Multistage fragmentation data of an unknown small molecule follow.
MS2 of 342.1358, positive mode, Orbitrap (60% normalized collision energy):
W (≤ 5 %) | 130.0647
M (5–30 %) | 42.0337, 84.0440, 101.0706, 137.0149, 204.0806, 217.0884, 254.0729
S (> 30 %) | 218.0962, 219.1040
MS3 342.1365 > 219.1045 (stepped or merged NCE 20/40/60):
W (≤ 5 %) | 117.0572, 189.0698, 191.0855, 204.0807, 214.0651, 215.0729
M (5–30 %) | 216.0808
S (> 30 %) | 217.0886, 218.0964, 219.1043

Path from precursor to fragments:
C19H21ClN3O+ -(C3H8ClN2O)-> C16H13N+
Adduct	[M+H]+
Formula	C19H20ClN3O
Smiles	NC(=O)CCNCC(c1ccccc1Cl)c1c[nH]c2ccccc12
